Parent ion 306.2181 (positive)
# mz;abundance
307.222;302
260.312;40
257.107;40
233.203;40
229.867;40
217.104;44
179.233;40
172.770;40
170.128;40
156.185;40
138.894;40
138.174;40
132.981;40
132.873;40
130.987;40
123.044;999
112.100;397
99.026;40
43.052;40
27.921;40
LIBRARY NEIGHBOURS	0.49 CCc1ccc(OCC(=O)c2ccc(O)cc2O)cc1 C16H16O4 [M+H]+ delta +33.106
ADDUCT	[M+H]+
CANDIDATE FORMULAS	C10H27N9S (-0.6 ppm), C17H27N3O2 (+1.6 ppm), C10H24FN9O (+6.7 ppm), C15H26F3N3 (+9.6 ppm); 9 CHNOPSFCl formulas within 10 ppm
FORMULA	C17H27N3O2
FRAGMENTS	123.044 C7H7O2+, 112.100 C6H12N2+
RDBE	6
SMILES	CCN1CCN(C2CCN(C(=O)c3occ(C)c3C)C2)CC1
INSTRUMENT	Bruker timsTOF Pro 2
COLLISION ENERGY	stepped 20/40/60 eV
CCS	256.4
